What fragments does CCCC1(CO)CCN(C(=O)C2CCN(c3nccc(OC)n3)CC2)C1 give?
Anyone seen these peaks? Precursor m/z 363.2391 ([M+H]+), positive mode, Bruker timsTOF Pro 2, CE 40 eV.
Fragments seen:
{"msms": {"109.0404": 5, "126.1285": 5, "138.0670": 59, "144.1389": 15, "164.0827": 16, "190.0982": 6, "192.1136": 100, "220.1088": 79, "238.1806": 6, "363.2413": 9}}
